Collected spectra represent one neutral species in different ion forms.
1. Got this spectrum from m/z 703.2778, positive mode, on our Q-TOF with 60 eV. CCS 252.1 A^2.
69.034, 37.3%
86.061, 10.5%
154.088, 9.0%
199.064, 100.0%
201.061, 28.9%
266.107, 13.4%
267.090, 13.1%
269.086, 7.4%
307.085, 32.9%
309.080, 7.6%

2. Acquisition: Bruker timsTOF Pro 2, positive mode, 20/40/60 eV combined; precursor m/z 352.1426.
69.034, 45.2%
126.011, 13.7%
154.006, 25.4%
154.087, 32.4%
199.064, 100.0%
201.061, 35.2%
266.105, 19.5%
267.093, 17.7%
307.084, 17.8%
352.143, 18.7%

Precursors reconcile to 351.1353 from 703.2778 as [2M+H]+; 351.1353 from 352.1426 as [M+H]+.
Determine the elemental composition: C17H22ClN3O3. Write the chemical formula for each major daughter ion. from the [M+H]+ precursor, 266.105 C13H17ClN3O+; 199.064 C9H12ClN2O+; 154.087 C8H12NO2+; 154.006 C7H5ClNO+; 69.034 C4H5O+. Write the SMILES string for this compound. c1c(NC(=O)CCCNC(=O)C2CC2)ccc(Cl)c1C(=O)N(C)C.
